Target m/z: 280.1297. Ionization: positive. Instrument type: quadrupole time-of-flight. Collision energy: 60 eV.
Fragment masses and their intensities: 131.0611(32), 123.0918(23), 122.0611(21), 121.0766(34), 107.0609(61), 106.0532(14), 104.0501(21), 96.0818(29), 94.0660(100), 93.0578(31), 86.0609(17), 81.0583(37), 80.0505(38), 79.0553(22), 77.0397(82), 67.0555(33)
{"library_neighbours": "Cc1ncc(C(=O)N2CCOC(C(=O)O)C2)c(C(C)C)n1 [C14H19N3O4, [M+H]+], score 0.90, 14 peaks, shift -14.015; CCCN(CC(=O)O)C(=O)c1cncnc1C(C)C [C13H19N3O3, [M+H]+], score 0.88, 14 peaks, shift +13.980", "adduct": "[M+H]+", "formula": "C13H17N3O4", "groups": "carboxylic acid, amide, morpholine, pyrimidine", "smiles": "c1ncc(C(=O)N2CCOC(C(=O)O)C2)c(C(C)C)n1"}
